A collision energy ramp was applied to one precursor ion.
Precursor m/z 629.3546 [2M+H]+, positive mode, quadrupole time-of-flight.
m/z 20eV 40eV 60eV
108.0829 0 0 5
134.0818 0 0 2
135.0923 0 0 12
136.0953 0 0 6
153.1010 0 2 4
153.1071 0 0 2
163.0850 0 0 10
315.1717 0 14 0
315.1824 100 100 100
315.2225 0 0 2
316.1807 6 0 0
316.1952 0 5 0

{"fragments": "315.1824 C17H23N4O2+; 163.0850 C9H11N2O+; 135.0923 C8H11N2+", "formula": "C17H22N4O2", "smiles": "CCc1cnccc1CNC(=O)C1CCCOC1c1cn[nH]c1"}
